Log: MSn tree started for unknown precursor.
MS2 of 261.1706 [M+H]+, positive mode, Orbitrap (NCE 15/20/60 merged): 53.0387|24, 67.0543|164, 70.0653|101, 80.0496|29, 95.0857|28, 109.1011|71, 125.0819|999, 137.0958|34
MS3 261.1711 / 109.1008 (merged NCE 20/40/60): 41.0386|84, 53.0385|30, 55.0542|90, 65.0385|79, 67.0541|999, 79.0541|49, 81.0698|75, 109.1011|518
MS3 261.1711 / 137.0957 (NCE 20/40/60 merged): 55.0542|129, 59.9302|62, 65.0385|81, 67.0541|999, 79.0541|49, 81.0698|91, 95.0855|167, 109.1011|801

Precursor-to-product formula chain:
C14H21N4O+, minus C6H8N4O gives C8H13+
C14H21N4O+, minus C5H8N4 gives C9H13O+
{"formula": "C14H20N4O", "smiles": "O=C(CC1CC2CCC1C2)N1CCCc2n[nH]nc21"}
